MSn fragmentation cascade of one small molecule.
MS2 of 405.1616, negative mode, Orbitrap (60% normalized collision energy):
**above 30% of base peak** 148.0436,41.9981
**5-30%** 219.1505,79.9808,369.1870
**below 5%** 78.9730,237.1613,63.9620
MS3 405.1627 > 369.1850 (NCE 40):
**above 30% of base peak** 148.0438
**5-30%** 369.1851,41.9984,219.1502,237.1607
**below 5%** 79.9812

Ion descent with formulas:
C18H30ClN2O4S- -(ClH)-> C18H29N2O4S-
adduct: [M+Cl]-
formula: C18H30N2O4S
smiles: O=C(NC1CCC(C(=O)NS(=O)(=O)CC2CCC2)CC1)C1CCCC1
name: N-cyclobutylmethanesulfonyl-4-cyclopentaneamidocyclohexane-1-carboxamide
